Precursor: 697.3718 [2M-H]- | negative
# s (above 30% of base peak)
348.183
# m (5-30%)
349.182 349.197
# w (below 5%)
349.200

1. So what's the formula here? C20H23N5O
2. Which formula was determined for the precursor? C40H45N10O2-
3. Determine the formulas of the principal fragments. 348.183 C20H22N5O-
4. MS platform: Bruker timsTOF Pro 2
5. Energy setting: 40 eV
6. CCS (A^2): 275.5
